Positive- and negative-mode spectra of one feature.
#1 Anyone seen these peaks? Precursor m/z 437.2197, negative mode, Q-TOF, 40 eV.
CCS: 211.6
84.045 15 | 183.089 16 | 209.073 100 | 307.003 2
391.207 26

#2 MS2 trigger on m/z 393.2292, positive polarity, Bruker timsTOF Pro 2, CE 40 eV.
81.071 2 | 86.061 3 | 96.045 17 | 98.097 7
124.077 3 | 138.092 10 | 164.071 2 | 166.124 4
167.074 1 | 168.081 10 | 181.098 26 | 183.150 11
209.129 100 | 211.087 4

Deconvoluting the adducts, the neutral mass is 392.2215 from 437.2197 as [M+HCOO]-, 392.2219 from 393.2292 as [M+H]+.
- Give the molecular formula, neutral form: C23H28N4O2
- Base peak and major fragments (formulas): from the [M+H]+ precursor, 209.129 C11H17N2O2+, 183.150 C10H19N2O+, 181.098 C9H13N2O2+, 168.081 C12H10N+, 96.045 C5H6NO+
- Predicted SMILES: O=C(NCc1cccc(-c2cccnc2)c1)N1CCCC(N2CCCC2=O)CC1
